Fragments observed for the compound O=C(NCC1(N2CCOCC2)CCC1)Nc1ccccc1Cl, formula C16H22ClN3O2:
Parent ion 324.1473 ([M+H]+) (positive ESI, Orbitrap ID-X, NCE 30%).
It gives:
67.054, 10
84.081, 100
88.076, 18
126.091, 2
154.122, 56
171.032, 10
171.149, 59
197.128, 14
237.079, 44
324.147, 53
